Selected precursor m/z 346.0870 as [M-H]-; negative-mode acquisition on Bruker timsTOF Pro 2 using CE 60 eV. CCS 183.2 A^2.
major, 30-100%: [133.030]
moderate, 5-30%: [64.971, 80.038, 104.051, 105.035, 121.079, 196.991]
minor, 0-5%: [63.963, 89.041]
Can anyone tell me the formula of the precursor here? C16H16N3O4S-
Which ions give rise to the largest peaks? 196.991 C8H5O4S-; 133.030 C8H5O2-; 105.035 C7H5O-; 104.051 C7H6N-; 89.041 C7H5-; 80.038 C4H4N2-; 64.971 HO2S-
Going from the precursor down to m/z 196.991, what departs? C8H11N3
Formula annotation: C16H17N3O4S
RDB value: 10
Propose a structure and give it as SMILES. O=C1OCc2ccc(S(=O)(=O)NCC3CCc4nccn4C3)cc21
Which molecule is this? N-({5H,6H,7H,8H-imidazo[1,2-a]pyridin-6-yl}methyl)-3-oxo-1,3-dihydro-2-benzofuran-5-sulfonamide
